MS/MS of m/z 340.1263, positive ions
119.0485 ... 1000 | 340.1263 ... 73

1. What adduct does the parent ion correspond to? [M+H]+
2. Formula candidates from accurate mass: C10H18FN5O7 (0.0 ppm), C14H21N5OS2 (+0.8 ppm), C16H16F3N3O2 (-1.3 ppm), C7H18F4N7O2P (-1.6 ppm); 33 CHNOPSFCl formulas within 5 ppm
3. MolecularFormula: C16H16F3N3O2
4. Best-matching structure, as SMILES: FC(F)(F)c1nnc(C2CCCN(C(=O)c3ccccc3C)C2)o1
5. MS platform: Orbitrap ID-X
6. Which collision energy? NCE 20
